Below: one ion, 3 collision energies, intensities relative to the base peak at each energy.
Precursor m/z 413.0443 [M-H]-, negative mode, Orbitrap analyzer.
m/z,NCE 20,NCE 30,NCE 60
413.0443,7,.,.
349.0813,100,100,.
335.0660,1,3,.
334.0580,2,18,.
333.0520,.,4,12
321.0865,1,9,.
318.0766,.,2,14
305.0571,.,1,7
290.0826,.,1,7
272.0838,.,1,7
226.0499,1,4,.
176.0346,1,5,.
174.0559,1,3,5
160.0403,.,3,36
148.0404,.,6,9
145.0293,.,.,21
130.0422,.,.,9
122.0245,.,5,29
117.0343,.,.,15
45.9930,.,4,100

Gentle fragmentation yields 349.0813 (C19H13N2O5-) as the main ion, while stronger fragmentation makes 45.9930 (NO2-) the main ion.
Q: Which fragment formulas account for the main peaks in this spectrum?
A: 349.0813 C19H13N2O5-, 334.0580 C18H10N2O5-, 333.0520 C18H9N2O5-, 318.0766 C19H12NO4-, 160.0403 C9H6NO2-, 145.0293 C9H5O2-, 122.0245 C6H4NO2-, 117.0343 C8H5O-
Q: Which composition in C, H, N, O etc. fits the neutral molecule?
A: C19H14N2O7S
Q: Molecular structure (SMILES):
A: O=C1C(=Cc2ccc([N+](=O)[O-])cc2)CS(=O)(=O)CC1=Cc1ccc([N+](=O)[O-])cc1
